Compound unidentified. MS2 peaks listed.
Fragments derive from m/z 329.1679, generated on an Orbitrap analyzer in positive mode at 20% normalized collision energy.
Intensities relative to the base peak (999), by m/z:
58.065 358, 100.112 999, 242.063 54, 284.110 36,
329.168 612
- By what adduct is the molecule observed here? [M+H]+
- Neutral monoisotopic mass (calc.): 328.1609
- Elemental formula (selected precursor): C19H25N2OS+
- What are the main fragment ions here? 242.063 C14H12NOS+, 100.112 C6H14N+, 58.065 C3H8N+
- Formula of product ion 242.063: C14H12NOS+
- Loss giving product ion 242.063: C5H13N
- Are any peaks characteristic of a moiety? 58.065 = dimethyliminium
- what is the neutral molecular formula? C19H24N2OS
- RDB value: 9
- Class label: Organoheterocyclic compounds > Benzothiazines > Phenothiazines
- Structural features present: methoxy, tertiary amine, aniline nitrogen, benzene ring
- Elucidated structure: COc1ccc2c(c1)N(CC(C)CN(C)C)c1ccccc1S2
- Name: Levomepromazine
